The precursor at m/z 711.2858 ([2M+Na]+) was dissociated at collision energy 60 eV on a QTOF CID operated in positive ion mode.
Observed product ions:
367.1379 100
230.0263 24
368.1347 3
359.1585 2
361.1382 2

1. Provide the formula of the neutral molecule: C17H20N4O4
2. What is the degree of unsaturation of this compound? 10
